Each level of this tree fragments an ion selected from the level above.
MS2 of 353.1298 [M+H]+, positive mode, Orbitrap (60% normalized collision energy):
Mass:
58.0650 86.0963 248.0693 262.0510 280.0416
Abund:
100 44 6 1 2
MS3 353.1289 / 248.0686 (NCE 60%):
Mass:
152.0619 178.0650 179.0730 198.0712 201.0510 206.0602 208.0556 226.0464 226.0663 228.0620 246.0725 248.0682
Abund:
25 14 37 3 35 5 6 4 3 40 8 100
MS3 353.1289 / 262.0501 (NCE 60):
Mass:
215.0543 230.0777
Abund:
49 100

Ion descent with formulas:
C18H20F3N2S+, minus C4H11NS gives C14H9F3N+
C18H20F3N2S+, minus C4H10FN gives C14H10F2NS+
{"formula": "C18H19F3N2S", "name": "triflupromazine", "smiles": "CN(C)CCCN1c2ccccc2Sc2ccc(C(F)(F)F)cc21"}
